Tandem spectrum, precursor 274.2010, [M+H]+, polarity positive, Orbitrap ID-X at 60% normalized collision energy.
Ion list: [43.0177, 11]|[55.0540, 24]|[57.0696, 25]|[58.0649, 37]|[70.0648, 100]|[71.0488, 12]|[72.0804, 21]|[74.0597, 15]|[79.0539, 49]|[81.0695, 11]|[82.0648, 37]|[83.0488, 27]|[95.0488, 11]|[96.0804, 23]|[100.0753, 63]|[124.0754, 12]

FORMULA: C14H27NO4
SMILES: CC(C)(C)OC(=O)CC1CC(CCN)OC(C)(C)O1
